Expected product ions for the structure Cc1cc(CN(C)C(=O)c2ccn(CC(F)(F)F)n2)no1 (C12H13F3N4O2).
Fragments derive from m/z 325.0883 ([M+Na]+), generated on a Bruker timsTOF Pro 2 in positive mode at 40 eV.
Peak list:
DOMINANT (over 30%): [177.0271 [C6H4F3N2O+]]
INTERMEDIATE (5 to 30%): [100.0758 132.0471]
MINOR (up to 5%): [124.0477 220.0477]
CCS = 169.5
